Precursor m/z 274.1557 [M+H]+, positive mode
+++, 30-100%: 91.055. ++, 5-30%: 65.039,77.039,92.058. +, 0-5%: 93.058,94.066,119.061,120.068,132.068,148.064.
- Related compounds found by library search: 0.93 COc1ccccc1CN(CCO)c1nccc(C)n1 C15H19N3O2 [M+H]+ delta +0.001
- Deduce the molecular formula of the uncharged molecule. C15H19N3O2
- Identify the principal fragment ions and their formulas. 119.061 C7H7N2+, 91.055 C7H7+, 77.039 C6H5+, 65.039 C5H5+
- Interpret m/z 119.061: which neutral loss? C8H13NO2
- Which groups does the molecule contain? methoxy, secondary amine, benzene ring, piperidine
- Which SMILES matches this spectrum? COc1ccccc1Cc1noc(C2CCNCC2)n1
- Which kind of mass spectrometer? Bruker timsTOF Pro 2
- Which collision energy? 60 eV
- CCS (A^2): 161.7
